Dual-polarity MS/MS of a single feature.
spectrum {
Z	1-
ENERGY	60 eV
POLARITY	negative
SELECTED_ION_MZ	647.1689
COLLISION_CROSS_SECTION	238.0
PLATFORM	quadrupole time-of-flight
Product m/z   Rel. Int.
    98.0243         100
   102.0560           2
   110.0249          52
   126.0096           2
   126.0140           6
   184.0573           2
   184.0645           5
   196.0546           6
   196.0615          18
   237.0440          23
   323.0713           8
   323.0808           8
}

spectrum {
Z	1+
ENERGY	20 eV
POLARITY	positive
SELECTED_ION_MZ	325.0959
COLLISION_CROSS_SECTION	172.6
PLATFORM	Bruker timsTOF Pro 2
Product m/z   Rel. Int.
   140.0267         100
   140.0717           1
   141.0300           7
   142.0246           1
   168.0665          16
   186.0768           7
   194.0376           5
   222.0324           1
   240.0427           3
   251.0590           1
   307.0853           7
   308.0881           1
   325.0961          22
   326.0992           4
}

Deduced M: 324.0881 from 647.1689 as [2M-H]-; 324.0886 from 325.0959 as [M+H]+.
Formula: C15H17ClN2O4
Fragments: from the [2M-H]- precursor, 323.0808 C15H16ClN2O4-; 237.0440 C11H10ClN2O2-; 196.0615 C9H10NO4-; 110.0249 C5H4NO2-; 98.0243 C4H4NO2-
Smiles: CC(CNC(=O)C1CC(=O)N(c2ccccc2Cl)C1)C(=O)O
Name: 3-{[1-(2-chlorophenyl)-5-oxopyrrolidin-3-yl]formamido}-2-methylpropanoic acid
